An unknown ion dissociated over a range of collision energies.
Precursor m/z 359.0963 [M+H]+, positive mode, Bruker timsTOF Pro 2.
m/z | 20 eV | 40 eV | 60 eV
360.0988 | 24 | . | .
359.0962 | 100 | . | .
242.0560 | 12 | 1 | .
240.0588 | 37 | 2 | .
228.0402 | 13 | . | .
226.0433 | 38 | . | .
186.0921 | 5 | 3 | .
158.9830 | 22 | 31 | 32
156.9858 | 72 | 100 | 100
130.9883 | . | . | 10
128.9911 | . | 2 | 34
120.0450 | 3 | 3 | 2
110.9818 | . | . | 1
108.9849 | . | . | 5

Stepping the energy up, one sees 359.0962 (C19H17ClFN2O2+) lose its lead to 156.9858 (C7H3ClFO+).
Question: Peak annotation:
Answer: 240.0588 C12H12ClFNO+; 226.0433 C11H10ClFNO+; 156.9858 C7H3ClFO+; 128.9911 C6H3ClF+
Question: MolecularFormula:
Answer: C19H16ClFN2O2
Question: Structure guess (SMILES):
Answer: c1(C2CCCCN2C(=O)c2ccc(Cl)cc2F)nc2ccccc2o1
